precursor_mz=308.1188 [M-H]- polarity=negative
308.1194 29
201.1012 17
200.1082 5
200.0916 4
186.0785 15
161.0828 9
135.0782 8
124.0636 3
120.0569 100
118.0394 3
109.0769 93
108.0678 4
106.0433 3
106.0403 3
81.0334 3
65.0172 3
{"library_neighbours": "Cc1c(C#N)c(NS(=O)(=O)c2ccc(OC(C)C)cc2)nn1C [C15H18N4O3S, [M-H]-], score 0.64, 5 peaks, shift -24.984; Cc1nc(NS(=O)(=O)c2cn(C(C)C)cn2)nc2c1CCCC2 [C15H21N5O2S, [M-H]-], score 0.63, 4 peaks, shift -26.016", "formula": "C13H19N5O2S", "fragments": "120.0569 C6H6N3-; 109.0769 C6H9N2-; 108.0678 C6H8N2-; 106.0403 C5H4N3-", "groups": "sulfonamide, imidazole, pyrimidine", "smiles": "N(c1cc(CC)nc(C)n1)S(=O)(=O)c1cn(C(C)C)cn1", "instrument": "Bruker timsTOF Pro 2", "collision_energy": "40 eV", "ccs": "178.4"}
